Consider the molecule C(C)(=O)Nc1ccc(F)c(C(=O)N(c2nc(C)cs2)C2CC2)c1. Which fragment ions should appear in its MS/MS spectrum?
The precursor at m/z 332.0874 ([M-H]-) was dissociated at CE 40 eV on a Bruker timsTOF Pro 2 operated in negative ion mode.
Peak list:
      m/z    height       ion
-----------------------------
  112.010         9  C4H4N2S-
  114.002         6
  135.036         6
  136.021        56  C7H3FNO-
  151.044       100  C8H6FNO-
  163.031         6 C8H4FN2O-
  177.047         7 C9H6FN2O-
  187.033         8
  205.042         5 C10H6FN2O2-
  207.040        15 C10H8FN2S-
  229.044        34 C12H9N2OS-
  241.033         6
  241.099        12
  249.051        21 C12H10FN2OS-
  256.018        18 C12H6N3O2S-
  268.019         7 C13H6N3O2S-
Ion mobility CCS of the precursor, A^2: 179.1
